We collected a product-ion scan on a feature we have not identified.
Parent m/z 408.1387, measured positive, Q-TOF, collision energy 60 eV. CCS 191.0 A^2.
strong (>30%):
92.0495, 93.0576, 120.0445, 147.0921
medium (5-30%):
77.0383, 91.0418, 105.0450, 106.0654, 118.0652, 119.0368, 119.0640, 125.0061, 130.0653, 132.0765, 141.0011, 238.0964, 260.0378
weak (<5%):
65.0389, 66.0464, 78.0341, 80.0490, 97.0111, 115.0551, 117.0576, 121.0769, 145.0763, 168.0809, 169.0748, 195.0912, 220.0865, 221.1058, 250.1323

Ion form [M+H]+; neutral M computed as 408.1387 - 1.0073 = 407.1314.
Elemental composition C22H21N3O3S (+2.6 ppm, RDBE 14), picked from 157 formulas within 10 ppm.
The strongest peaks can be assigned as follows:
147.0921 C9H11N2+, loss of C13H11NO3S
125.0061 C6H5OS+, loss of C16H17N3O2
120.0445 C7H6NO+, loss of C15H16N2O2S
93.0576 C6H7N+, loss of C16H15N2O3S
92.0495 C6H6N+, loss of C16H16N2O3S
It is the C22H21N3O3S compound drawn as O=C(c1cccc(NS(=O)(=O)c2ccccc2)c1)N1CCCC1c1cccnc1.
